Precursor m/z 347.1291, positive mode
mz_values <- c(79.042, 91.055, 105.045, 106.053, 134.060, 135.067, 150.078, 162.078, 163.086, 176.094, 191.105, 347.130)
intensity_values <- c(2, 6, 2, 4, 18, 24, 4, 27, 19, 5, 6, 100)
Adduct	[M+Na]+
Neutral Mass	324.1386
Formula	C18H17FN4O
Fragments	191.105 C10H13N3O+; 176.094 C10H12N2O+; 163.086 C9H11N2O+; 162.078 C9H10N2O+; 134.060 C8H8NO+
Name	2-{4-[(3-fluorophenyl)methyl]-3-oxopiperazin-1-yl}-6-methylpyridine-3-carbonitrile
Smiles	c1(N2CCN(Cc3cccc(F)c3)C(=O)C2)nc(C)ccc1C#N
Instrument	Bruker timsTOF Pro 2
Collision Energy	stepped 20/40/60 eV
Ccs	183.6
